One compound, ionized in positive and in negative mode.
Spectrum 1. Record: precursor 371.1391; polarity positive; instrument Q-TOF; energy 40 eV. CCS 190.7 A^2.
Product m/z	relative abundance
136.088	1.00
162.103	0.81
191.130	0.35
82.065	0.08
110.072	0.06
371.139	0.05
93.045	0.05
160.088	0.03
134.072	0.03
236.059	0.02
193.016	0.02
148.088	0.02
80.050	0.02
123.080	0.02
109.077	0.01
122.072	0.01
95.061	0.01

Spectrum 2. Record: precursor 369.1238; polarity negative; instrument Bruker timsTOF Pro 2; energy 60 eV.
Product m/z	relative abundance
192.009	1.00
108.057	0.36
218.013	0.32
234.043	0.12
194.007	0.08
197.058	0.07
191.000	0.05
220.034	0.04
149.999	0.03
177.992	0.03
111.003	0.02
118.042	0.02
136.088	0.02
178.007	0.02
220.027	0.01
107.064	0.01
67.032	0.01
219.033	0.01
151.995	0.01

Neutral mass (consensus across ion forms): 370.1318 from 371.1391 as [M+H]+; 370.1311 from 369.1238 as [M-H]-
1. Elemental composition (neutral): C18H19ClN6O
2. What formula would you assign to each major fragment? from the [M-H]- precursor, 218.013 C10H5ClN3O-, 191.000 C9H4ClN2O-, 149.999 C7H3ClN2-, 108.057 C5H6N3-
3. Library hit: 6-chloro-2-{[4-(2-methylpyrimidin-4-yl)piperazin-1-yl]methyl}-3,4-dihydroquinazolin-4-one
4. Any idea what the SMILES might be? c1cc(Cl)cc2c(=O)[nH]c(CN3CCN(c4ccnc(C)n4)CC3)nc12
